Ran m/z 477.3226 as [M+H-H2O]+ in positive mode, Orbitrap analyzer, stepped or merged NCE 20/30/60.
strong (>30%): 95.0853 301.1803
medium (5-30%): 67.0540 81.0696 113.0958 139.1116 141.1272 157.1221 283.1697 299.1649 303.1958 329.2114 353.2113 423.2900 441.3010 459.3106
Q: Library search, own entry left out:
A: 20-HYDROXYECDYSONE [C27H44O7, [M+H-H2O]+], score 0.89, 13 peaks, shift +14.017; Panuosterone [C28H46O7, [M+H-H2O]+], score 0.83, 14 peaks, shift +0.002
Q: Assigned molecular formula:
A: C28H46O7
Q: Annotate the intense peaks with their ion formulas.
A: 301.1803 C19H25O3+, 113.0958 C7H13O+, 95.0853 C7H11+
Q: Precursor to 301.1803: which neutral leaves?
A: C9H20O3
Q: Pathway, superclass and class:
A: Terpenoids > Steroids > Ecdysteroids
Q: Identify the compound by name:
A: Makisteron-A
Q: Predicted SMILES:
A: CC(CC(O)C(C)(O)C1CCC2(O)C3=CC(=O)C4CC(O)C(O)CC4(C)C3CCC12C)C(C)(C)O
Q: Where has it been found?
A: Taxus cuspidata, Rhaponticum carthamoides, Tinospora hainanensis, Tinospora cordifolia, among others
